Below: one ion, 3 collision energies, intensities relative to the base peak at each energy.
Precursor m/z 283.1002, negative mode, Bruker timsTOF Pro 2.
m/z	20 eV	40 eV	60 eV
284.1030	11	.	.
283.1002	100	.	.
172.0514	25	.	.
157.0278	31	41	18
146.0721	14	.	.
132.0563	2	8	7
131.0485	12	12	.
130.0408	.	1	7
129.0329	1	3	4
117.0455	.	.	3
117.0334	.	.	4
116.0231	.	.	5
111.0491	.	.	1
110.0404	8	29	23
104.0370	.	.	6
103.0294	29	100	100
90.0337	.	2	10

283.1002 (C15H12FN4O-) rules the low-energy spectrum, and 103.0294 (C6H3N2-) rules the high-energy one.
adduct	[M-H]-
fragments	172.0514 C9H6N3O-; 157.0278 C8H3N3O-; 146.0721 C8H8N3-; 110.0404 C6H5FN-; 103.0294 C6H3N2-; 90.0337 C6H4N-
formula	C15H13FN4O
name	2-[(6-cyanopyridin-3-yl)(methyl)amino]-N-(3-fluorophenyl)acetamide
smiles	O=C(CN(C)c1ccc(C#N)nc1)Nc1cccc(F)c1
